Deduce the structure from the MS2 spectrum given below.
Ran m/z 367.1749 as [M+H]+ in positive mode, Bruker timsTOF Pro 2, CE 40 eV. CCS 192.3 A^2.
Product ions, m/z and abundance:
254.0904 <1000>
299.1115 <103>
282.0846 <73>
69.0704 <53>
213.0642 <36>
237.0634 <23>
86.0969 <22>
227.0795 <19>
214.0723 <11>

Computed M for [M+H]+: 367.1749 - 1.0073 = 366.1676
Formula: C18H21F3N4O, +2.4 ppm, RDBE 9 (one of 68 candidates at 10 ppm).
MS2 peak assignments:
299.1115 C13H14F3N4O+, loss of C5H8
282.0846 C13H11F3N3O+, loss of C5H11N
254.0904 C12H11F3N3+, loss of C6H11NO
69.0704 C5H9+, loss of C13H13F3N4O
Interpreted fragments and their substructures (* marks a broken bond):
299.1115 *NC(=O)Cc1c(C)nn(-c2ccc(C(F)(F)F)cn2)c1C
282.0846 *C(=O)Cc1c(C)nn(-c2ccc(C(F)(F)F)cn2)c1C
254.0904 *Cc1c(C)nn(-c2ccc(C(F)(F)F)cn2)c1C
69.0704 *C(C)C1CC1
Pretty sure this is Cc1nn(-c2ccc(C(F)(F)F)cn2)c(C)c1CC(=O)NC(C)C1CC1 - formula checks out as C18H21F3N4O.
